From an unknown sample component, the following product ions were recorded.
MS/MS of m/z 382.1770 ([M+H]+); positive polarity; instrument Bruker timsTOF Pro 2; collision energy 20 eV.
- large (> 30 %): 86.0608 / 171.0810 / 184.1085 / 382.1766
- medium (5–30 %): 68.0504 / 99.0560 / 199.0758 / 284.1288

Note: [M+H]+ assumed; M = 382.1770 - 1.0073 = 381.1697 Da.
At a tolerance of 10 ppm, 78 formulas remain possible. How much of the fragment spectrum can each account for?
C14H23N9O2S +0.5 ppm, 100%
C18H24FN3O5 -0.7 ppm, 100%
C21H23N3O4 +2.3 ppm, 100%
C11H21F2N9O4 +3.3 ppm, 100%
Candidate C21H23N3O4 preferred (+2.3 ppm, RDBE 12); candidates such as C14H23N9O2S achieve the same coverage only with more heteroatom kinds.
Fragment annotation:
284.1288 C17H18NO3+, loss of C4H6N2O
199.0758 C13H11O2+, loss of C8H13N3O2
184.1085 C8H14N3O2+, loss of C13H10O2
171.0810 C12H11O+, loss of C9H13N3O3
99.0560 C4H7N2O+, loss of C17H17NO3
86.0608 C4H8NO+, loss of C17H16N2O3
68.0504 C4H6N+, loss of C17H18N2O4
Best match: 1-[(2R,4R)-2-(5-ethyl-1,3,4-oxadiazol-2-yl)-4-hydroxypyrrolidin-1-yl]-2-(7-methoxynaphthalen-1-yl)ethan-1-one (C21H23N3O4), SMILES CCc1nnc(C2CC(O)CN2C(=O)Cc2cccc3ccc(OC)cc23)o1
